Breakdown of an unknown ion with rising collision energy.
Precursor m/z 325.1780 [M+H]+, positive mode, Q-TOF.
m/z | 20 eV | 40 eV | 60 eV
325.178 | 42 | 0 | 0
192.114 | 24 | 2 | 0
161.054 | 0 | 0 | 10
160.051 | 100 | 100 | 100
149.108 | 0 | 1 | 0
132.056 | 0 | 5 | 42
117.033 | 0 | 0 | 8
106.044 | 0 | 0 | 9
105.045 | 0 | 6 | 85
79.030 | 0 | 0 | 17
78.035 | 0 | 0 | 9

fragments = 192.114 C10H14N3O+, 160.051 C8H6N3O+, 132.056 C7H6N3+, 105.045 C6H5N2+, 79.030 C4H3N2+
formula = C17H20N6O
smiles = Cc1cc(C2CCCN(C(=O)c3c(C)nn4cccnc34)C2)n[nH]1
